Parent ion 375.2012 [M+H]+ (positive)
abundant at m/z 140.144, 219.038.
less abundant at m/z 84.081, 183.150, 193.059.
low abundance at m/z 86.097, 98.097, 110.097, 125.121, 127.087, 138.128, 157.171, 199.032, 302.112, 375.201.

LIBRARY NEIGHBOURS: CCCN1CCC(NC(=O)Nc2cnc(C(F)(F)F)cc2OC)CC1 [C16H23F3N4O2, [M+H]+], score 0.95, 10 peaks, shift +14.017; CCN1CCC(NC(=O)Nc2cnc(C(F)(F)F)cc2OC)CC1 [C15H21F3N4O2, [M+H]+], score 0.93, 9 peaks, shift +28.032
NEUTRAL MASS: 374.1930
CANDIDATE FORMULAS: C18H30O8 (-0.4 ppm), C17H25F3N4O2 (+2.6 ppm), C19H32ClFN2S (-5.2 ppm), C12H32ClN6O3P (-6.1 ppm), C22H25F3N2 (-8.2 ppm); 64 CHNOPSFCl formulas within 10 ppm
FORMULA: C17H25F3N4O2
FRAGMENTS: 219.038 C8H6F3N2O2+; 193.059 C7H8F3N2O+; 183.150 C10H19N2O+; 140.144 C9H18N+; 84.081 C5H10N+
DIAGNOSTIC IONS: 84.081 = tetrahydropyridinium (piperidine type)
GROUPS: methoxy; tertiary amine; urea; pyridine; piperidine; trifluoromethyl
SMILES: COc1cc(C(F)(F)F)ncc1NC(=O)NC1CCN(CC(C)C)CC1
INSTRUMENT: Bruker timsTOF Pro 2
COLLISION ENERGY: 40 eV
CCS: 191.9
